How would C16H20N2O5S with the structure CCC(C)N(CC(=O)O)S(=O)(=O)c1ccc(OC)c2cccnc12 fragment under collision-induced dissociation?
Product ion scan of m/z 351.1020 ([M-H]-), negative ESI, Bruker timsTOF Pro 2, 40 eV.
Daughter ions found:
peaks = {
    222.0228: (10, "C10H8NO3S-"),
    159.0366: (2, "C6H9NO2S-"),
    159.0312: 10,
    158.0612: (100, "C10H8NO-"),
    143.0383: 79,
    63.9634: (2, "O2S-")
}
CCS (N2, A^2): 183.5
